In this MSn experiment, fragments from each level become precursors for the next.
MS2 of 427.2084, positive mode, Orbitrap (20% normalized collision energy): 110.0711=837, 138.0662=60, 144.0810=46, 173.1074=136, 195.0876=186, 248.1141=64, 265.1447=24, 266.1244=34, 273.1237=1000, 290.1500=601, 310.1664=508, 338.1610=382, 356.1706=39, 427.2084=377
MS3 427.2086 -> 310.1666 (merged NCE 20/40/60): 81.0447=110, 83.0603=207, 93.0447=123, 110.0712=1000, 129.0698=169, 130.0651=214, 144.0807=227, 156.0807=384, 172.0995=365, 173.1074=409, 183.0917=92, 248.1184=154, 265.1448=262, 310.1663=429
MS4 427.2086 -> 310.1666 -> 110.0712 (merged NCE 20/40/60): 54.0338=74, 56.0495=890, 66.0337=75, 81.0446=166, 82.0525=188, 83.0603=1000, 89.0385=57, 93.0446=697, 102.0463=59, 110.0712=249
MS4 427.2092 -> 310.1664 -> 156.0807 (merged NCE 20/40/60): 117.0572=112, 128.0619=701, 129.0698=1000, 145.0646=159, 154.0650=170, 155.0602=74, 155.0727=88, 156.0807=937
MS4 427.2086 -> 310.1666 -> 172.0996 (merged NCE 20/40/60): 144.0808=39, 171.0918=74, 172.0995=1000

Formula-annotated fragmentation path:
C21H27N6O4+ -(C4H7NO3)-> C17H20N5O+ -(C12H12N2O)-> C5H8N3+
C21H27N6O4+ -(C4H7NO3)-> C17H20N5O+ -(C6H10N4O)-> C11H10N+
C21H27N6O4+ -(C4H7NO3)-> C17H20N5O+ -(C6H8N3O)-> C11H12N2+
Adduct:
[M+H]+
Anyone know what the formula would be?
C21H26N6O4
Suggested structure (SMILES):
Cc1[nH]c2ccccc2c1CC(NC(=O)C(N)Cc1cnc[nH]1)C(=O)NC(C)C(=O)O
Q: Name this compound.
His-[D-2-ME-Trp]-Ala
